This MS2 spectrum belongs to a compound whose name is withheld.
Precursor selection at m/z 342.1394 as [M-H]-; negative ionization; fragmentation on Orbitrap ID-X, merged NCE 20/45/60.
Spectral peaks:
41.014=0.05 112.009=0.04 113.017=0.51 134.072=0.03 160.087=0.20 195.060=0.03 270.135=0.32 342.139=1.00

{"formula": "C17H21N5OS", "smiles": "Cc1csc(NC(=O)C2CCCN(c3cc4c(nn3)CCC4)C2)n1"}
